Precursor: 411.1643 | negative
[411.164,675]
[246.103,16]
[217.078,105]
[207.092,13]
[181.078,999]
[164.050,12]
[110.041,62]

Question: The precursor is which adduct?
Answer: [M-H]-
Question: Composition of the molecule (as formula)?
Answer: C22H22F2N4O2
Question: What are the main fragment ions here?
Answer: 217.078 C12H10FN2O-, 181.078 C9H10FN2O-, 110.041 C6H5FN-
Question: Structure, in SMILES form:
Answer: O=C(CCN1CCCC(c2nc(-c3ccc(F)cc3)no2)C1)Nc1cccc(F)c1
Question: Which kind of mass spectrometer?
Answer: Bruker timsTOF Pro 2
Question: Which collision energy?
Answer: 20 eV
Question: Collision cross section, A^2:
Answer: 201.7
